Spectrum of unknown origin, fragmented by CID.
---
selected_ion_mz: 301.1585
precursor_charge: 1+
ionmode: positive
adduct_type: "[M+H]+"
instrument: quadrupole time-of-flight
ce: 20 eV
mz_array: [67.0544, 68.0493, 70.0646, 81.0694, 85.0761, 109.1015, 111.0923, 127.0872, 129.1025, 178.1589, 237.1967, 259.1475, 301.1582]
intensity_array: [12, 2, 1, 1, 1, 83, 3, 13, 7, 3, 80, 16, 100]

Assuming [M+H]+, what neutral mass results? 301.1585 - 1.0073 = 300.1512 Da.
Filtering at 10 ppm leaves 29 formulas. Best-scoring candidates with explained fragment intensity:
C12H18F2N6O +0.7 ppm, 64%
C14H24N2O3S +1.5 ppm, 100%
C9H19F3N6O2 -3.1 ppm, 64%
C8H25N6O2PS +5.0 ppm, 100%
C14H21FN2O4 +9.0 ppm, 64%
Parsimony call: C14H24N2O3S (+1.5 ppm, RDBE 4) beats C8H25N6O2PS, which covers the fragments equally but needs more heteroatom kinds.
Explained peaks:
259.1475 C12H23N2O2S+, loss of ketene (C2H2O)
129.1025 C6H13N2O+, loss of C8H12O2S
127.0872 C6H11N2O+, loss of C8H14O2S
109.1015 C8H13+, loss of C6H12N2O3S
67.0544 C5H7+, loss of C9H18N2O3S
Portions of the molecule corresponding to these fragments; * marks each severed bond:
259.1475 *NC1CCN(S(=O)(=O)CC23CCC(CC2)C3)C1
129.1025 *N1CCC(NC(C)=O)C1
127.0872 *N1CCC(NC(C)=O)C1
109.1015 *CC12CCC(CC1)C2
Everything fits CC(=O)NC1CCN(S(=O)(=O)CC23CCC(CC2)C3)C1, a C14H24N2O3S molecule.
